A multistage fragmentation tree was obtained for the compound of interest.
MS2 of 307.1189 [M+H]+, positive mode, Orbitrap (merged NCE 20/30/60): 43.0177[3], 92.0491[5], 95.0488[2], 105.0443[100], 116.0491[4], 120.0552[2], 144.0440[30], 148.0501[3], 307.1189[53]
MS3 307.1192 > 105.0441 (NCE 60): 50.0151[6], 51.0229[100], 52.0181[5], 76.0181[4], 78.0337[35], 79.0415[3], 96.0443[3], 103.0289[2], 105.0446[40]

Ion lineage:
C17H15N4O2+ -(C11H10N2O2)-> C6H5N2+
formula: C17H14N4O2
smiles: Cc1onc(-c2ccccc2)c1C(=O)NN=Cc1ccncc1
